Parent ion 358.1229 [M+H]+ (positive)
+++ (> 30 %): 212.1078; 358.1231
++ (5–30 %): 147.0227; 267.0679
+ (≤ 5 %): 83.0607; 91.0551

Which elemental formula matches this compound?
C18H19N3O3S
Anyone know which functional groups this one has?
methoxy, aniline nitrogen, sulfonamide, benzene ring, pyrazole
Predicted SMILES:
COc1ccc(N(Cc2ccccc2)S(=O)(=O)c2cnn(C)c2)cc1
Instrument:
Bruker timsTOF Pro 2
CE:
20 eV
CCS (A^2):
184.7
